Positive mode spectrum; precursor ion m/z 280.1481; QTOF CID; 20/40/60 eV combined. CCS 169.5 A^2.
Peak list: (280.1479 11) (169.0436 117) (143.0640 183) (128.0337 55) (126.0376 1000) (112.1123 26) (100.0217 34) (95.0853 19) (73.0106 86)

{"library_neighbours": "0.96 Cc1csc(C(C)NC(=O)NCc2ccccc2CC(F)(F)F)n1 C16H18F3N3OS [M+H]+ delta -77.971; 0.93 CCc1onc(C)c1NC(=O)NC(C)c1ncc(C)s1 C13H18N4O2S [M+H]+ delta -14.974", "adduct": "[M+H]+", "formula": "C14H21N3OS", "fragments": "169.0436 C7H9N2OS+, 143.0640 C6H11N2S+, 126.0376 C6H8NS+, 100.0217 C4H6NS+", "smiles": "Cc1csc(C(C)NC(=O)NCC2CC=CCC2)n1", "name": "1-[(cyclohex-3-en-1-yl)methyl]-3-[1-(4-methyl-1,3-thiazol-2-yl)ethyl]urea"}
